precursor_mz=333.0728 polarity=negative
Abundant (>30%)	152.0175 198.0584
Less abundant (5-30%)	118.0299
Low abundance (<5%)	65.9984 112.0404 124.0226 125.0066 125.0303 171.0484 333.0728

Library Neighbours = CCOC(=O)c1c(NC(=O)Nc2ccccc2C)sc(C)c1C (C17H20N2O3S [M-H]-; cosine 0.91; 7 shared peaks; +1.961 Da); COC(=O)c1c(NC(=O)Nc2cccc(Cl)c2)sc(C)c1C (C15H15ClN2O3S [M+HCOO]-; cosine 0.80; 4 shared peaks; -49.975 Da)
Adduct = [M-H]-
Formula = C16H18N2O2S2
Smiles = CCOC(=O)c1c(NC(=S)Nc2ccccc2)sc(C)c1C
Instrument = Orbitrap ID-X, MSn scans merged into one pseudo-MS2
Collision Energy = merged NCE 15/20/40/60
